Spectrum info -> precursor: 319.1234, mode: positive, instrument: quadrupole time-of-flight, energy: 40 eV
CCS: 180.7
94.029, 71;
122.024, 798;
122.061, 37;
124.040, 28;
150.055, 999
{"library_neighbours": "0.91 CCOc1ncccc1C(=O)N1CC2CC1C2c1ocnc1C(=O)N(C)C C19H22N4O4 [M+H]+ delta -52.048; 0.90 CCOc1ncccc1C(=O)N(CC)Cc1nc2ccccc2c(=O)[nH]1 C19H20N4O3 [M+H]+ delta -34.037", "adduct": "[M+H]+", "candidate_formulas": "C9H24Cl2N6S (+0.3 ppm), C15H18N4O2S (+3.4 ppm), C11H18N4O7 (-4.5 ppm), C13H20FN2O4P (+5.2 ppm); 57 CHNOPSFCl formulas within 10 ppm", "formula": "C15H18N4O2S", "smiles": "CCOc1ncccc1C(=O)Nc1nc2c(s1)CN(C)CC2"}
